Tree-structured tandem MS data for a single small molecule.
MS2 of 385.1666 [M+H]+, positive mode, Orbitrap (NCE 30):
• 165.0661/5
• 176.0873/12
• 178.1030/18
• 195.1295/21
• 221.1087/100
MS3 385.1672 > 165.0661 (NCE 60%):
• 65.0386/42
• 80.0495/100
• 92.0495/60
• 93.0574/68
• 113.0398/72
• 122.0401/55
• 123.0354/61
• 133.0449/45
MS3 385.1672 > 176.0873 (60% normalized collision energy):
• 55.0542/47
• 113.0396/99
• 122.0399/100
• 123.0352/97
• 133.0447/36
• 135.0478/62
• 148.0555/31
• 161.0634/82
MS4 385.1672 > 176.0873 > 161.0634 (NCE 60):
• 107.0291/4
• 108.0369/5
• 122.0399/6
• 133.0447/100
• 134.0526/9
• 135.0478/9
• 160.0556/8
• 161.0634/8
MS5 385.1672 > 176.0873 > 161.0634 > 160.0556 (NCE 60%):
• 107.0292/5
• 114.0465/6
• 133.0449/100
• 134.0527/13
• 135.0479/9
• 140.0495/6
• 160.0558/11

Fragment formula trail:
C20H22FN4O3+ -(C12H13FN2O)-> C8H9N2O2+
C20H22FN4O3+ -(C9H11N3O3)-> C11H11FN+ -(CH3)-> C10H8FN+ -(H)-> C10H7FN+
{"formula": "C20H21FN4O3", "smiles": "Cn1c(=O)oc2cc(NC(=O)NCC3CCN(c4ccc(F)cc4)C3)ccc21"}
